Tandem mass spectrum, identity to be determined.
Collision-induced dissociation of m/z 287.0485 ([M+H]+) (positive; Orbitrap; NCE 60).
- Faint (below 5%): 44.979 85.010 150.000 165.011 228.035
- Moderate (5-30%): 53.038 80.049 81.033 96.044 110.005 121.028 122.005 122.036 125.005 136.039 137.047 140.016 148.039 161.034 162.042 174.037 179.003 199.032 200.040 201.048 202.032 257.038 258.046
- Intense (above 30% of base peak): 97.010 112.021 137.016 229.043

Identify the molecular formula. C14H10N2O3S
Top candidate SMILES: c1cc(-c2csc(Nc3ccc4c(c3)OCO4)n2)co1
